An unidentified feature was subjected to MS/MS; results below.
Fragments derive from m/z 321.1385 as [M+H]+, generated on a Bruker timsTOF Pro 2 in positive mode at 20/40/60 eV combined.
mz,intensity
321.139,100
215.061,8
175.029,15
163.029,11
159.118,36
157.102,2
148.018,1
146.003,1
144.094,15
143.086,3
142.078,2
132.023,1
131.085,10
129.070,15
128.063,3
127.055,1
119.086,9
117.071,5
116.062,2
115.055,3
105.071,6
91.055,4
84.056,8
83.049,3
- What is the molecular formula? C15H20N4O2S
- Which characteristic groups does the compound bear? sulfonamide, benzene ring, pyrrolidine
- 2D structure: O=S(=O)(c1nncn1C)N1CCC(c2ccc(C)cc2C)C1
- Compound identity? 3-{[3-(2,4-dimethylphenyl)pyrrolidin-1-yl]sulfonyl}-4-methyl-4H-1,2,4-triazole
